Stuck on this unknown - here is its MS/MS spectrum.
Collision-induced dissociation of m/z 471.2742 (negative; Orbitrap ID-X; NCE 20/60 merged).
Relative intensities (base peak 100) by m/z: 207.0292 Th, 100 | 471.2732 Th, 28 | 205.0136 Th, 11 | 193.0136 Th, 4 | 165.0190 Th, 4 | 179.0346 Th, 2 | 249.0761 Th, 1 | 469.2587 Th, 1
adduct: [M-H]-
formula: C28H40O6
smiles: CC(C)CC(c1c(O)c(C=O)c(O)c(C=O)c1O)C1(C)CCC2C1C1C(CCC2(C)O)C1(C)C
